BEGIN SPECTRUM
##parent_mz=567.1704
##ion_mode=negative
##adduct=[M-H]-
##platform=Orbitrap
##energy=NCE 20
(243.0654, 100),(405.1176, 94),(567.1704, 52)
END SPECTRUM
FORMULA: C26H32O14
FRAGMENTS: 405.1176 C20H21O9-; 243.0654 C14H11O4-
CLASS: Phenylpropanoids and polyketides > Stilbenes > Stilbene glycosides
NP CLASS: Shikimates and Phenylpropanoids / Stilbenoids / Monomeric stilbenes
GROUPS: phenol, alcohol, glycoside, benzene ring
SMILES: OCC1OC(Oc2cc(O)cc(C=Cc3ccc(OC4OC(CO)C(O)C(O)C4O)cc3O)c2)C(O)C(O)C1O
NAME: Mulberroside A
MAIN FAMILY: Moraceae
